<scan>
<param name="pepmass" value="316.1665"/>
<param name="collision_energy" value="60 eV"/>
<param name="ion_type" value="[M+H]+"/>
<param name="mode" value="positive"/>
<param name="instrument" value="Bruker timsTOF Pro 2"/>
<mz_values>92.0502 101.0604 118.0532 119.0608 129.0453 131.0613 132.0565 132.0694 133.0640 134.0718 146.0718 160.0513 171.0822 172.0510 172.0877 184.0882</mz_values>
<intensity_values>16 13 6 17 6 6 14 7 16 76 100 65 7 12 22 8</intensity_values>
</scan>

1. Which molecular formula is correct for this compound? C17H21N3O3
2. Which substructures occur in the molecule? amide; benzene ring; imidazole
3. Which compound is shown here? rac-(2R,3R)-N-[1-(cyclopropylmethyl)-1H-1,3-benzodiazol-2-yl]-3-methyl-1,4-dioxane-2-carboxamide
4. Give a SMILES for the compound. C1(C)OCCOC1C(=O)Nc1nc2ccccc2n1CC1CC1
